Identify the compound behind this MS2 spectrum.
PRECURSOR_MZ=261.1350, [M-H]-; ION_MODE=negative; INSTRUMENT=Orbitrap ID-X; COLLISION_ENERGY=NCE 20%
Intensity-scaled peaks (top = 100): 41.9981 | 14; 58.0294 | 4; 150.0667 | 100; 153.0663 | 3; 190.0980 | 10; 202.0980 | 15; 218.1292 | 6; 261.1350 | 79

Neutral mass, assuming [M-H]-: 261.1350 + 1.0073 = 262.1423 Da.
Entry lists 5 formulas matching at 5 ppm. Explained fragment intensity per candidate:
C8H19ClN8 +0.6 ppm, 10%
C8H18F4N4O +2.3 ppm, 12%
C13H18N4O2 -2.7 ppm, 100%
Discriminating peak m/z 153.0663: C13H18N4O2 explains as C7H9N2O2-; C8H18F4N4O has no candidate.
The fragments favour C13H18N4O2 (-2.7 ppm; RDBE 7).
What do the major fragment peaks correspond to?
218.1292 C12H16N3O-, loss of isocyanic acid (CHNO)
202.0980 C11H12N3O-, loss of C2H5NO
190.0980 C10H12N3O-, loss of C3H5NO
153.0663 C7H9N2O2-, loss of C6H8N2
150.0667 C7H8N3O-, loss of C6H9NO
58.0294 C2H4NO-, loss of C11H13N3O
41.9981 CNO-, loss of C12H17N3O; cyanate
Which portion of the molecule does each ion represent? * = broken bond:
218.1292 *CC1(NC(=O)c2cnc(C)nc2C)CCC1
202.0980 *C1(NC(=O)c2cnc(C)nc2C)CCC1
153.0663 *C(=O)NC1(CC(N)=O)CCC1
150.0667 *NC(=O)c1cnc(C)nc1C
All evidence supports C13H18N4O2 with the connectivity Cc1ncc(C(=O)NC2(CC(N)=O)CCC2)c(C)n1.
